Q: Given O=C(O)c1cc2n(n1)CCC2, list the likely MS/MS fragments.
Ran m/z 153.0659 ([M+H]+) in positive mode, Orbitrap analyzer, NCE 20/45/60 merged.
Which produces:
```
51.0227:5%
53.0020:13%
53.0383:5%
77.0383:7%
79.0175:6%
95.0489:22%
135.0552:47% (C7H7N2O+)
153.0658:100% (C7H9N2O2+)
```
